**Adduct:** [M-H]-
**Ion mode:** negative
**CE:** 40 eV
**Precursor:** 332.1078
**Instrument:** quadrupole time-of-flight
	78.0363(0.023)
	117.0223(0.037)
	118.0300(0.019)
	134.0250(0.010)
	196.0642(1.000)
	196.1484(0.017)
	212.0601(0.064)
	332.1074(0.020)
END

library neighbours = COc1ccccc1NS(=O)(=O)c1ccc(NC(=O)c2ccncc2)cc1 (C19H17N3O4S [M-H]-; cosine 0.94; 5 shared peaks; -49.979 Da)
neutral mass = 333.1147
candidate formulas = C16H19N3O3S (+1.1 ppm), C16H17ClFN5 (-1.7 ppm), C15H21ClFNO4 (+2.3 ppm), C9H13F6N7 (+4.2 ppm), C14H16FN7S (-6.4 ppm); 65 CHNOPSFCl formulas within 10 ppm
formula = C16H19N3O3S
fragments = 196.0642 C12H8N2O-, 117.0223 C7H3NO-
name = N-{4-[methyl(propan-2-yl)sulfamoyl]phenyl}pyridine-4-carboxamide
smiles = CC(C)N(C)S(=O)(=O)c1ccc(NC(=O)c2ccncc2)cc1
